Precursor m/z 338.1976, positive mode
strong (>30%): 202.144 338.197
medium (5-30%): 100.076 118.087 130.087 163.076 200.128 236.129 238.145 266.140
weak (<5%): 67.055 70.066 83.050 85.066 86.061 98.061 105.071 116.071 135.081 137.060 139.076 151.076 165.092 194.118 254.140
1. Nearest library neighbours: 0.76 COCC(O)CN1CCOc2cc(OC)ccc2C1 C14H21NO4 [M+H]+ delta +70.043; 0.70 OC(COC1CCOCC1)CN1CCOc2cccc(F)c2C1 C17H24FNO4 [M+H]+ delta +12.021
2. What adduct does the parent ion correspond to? [M+H]+
3. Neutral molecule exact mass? 337.1889
4. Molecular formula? C18H27NO5
5. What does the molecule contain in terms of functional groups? alcohol, methoxy, tertiary amine, benzene ring
6. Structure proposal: COc1ccc2c(c1)OCCN(CC(O)COC1CCOCC1)C2
7. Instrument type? Bruker timsTOF Pro 2
8. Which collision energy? stepped 20/40/60 eV
9. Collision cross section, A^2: 178.1
